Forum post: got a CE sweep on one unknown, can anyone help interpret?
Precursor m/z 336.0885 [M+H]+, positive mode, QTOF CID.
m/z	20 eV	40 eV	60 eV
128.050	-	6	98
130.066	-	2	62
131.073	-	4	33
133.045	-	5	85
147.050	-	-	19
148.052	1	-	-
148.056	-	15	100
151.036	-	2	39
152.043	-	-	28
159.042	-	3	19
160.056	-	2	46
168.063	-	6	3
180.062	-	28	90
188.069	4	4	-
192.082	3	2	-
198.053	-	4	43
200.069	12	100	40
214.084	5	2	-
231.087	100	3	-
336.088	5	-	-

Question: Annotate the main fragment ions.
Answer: 200.069 C10H9F3N+, 198.053 C10H7F3N+, 180.062 C10H8F2N+, 159.042 C8H6F3+, 152.043 C9H6F2+, 133.045 C9H6F+, 131.073 C9H9N+
Question: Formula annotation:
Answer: C14H16F3NO3S
Question: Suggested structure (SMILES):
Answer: O=S(=O)(C1CC1)N1CCOC(c2ccccc2C(F)(F)F)C1
